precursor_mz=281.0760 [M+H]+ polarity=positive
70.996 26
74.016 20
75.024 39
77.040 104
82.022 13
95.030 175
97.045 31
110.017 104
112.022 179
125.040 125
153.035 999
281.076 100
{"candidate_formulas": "C7H13ClN6O4 (+0.2 ppm), C13H10F6 (+0.2 ppm), C13H13FN2O2S (+2.0 ppm), C10H14F2N2O3S (-2.1 ppm), C5H12ClF3N6O2 (+8.9 ppm); 43 CHNOPSFCl formulas within 10 ppm", "formula": "C13H13FN2O2S", "smiles": "COc1ccc(C(=O)NCc2csc(C)n2)cc1F", "name": "3-fluoro-4-methoxy-N-[(2-methyl-1,3-thiazol-4-yl)methyl]benzamide", "instrument": "Bruker timsTOF Pro 2", "collision_energy": "stepped 20/40/60 eV", "ccs": "163.6"}
